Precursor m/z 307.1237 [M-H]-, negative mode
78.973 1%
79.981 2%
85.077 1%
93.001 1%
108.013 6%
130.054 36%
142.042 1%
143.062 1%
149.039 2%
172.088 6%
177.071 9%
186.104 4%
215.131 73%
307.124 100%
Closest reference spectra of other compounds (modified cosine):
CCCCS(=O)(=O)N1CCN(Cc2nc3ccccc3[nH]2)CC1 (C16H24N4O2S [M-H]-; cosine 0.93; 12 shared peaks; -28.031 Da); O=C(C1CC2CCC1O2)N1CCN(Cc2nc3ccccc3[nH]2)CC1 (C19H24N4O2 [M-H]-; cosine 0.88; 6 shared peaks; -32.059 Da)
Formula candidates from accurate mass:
C14H17F5N2 (-0.7 ppm), C14H20N4O2S (+0.9 ppm), C8H20ClF3N6O (-9.6 ppm); 33 CHNOPSFCl formulas within 10 ppm
MolecularFormula:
C14H20N4O2S
Note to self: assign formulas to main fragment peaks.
215.131 C12H15N4-; 186.104 C11H12N3-; 172.088 C10H10N3-; 130.054 C8H6N2-; 108.013 C2H6NO2S-
2D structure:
CCS(=O)(=O)N1CCN(Cc2nc3ccccc3[nH]2)CC1
Instrument:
Bruker timsTOF Pro 2
Which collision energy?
20/40/60 eV combined
CCS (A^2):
164.7
